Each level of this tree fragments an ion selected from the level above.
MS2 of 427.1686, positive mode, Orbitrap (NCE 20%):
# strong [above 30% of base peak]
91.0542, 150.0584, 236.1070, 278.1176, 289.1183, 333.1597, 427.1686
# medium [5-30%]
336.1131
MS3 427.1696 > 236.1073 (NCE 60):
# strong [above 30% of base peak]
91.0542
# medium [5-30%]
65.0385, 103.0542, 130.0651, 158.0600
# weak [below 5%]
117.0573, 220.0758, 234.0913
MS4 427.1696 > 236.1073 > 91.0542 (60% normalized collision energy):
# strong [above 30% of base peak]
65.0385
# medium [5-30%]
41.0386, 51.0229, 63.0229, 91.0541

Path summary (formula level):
C23H27N2O4S+ -(C7H13NO3S)-> C16H14NO+ -(C9H7NO)-> C7H7+
- Adduct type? [M+H]+
- Which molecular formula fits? C23H26N2O4S
- What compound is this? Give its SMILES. CSCCC(NC(=O)CCn1ccc2ccc(OCc3ccccc3)cc21)C(=O)O
